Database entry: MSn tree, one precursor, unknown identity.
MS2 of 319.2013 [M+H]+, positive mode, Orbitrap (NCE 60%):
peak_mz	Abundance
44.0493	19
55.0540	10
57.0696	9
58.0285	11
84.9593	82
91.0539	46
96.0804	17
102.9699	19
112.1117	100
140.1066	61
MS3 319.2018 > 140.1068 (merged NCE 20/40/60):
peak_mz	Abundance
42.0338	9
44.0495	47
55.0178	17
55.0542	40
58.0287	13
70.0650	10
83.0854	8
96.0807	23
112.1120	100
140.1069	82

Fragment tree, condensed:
C18H27N2O3+ -(C10H13NO2)-> C8H14NO+
{"formula": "C18H26N2O3", "smiles": "C1CCCCCC(=O)N1CC(=O)NCc1ccccc1OCC", "name": "N-[(2-ethoxyphenyl)methyl]-2-(2-oxoazocan-1-yl)acetamide"}
